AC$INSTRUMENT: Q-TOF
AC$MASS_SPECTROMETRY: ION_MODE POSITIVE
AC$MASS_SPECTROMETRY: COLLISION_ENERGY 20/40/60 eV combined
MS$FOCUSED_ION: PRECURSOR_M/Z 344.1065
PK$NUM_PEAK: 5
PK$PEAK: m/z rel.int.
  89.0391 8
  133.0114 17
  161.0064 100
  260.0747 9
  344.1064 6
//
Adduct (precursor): [M+H]+
Which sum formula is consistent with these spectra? C17H17N3O3S
Annotated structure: COC1CC(c2nnc(C)o2)N(C(=O)c2cc3ccccc3s2)C1
